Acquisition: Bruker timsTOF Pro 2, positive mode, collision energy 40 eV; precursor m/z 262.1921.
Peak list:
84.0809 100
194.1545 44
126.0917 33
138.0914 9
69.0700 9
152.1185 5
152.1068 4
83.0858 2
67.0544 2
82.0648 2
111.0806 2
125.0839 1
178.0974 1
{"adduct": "[M+H]+", "formula": "C15H23N3O", "smiles": "C(=O)(CC(C)C1CC1)N1CCCC1Cn1cccn1"}
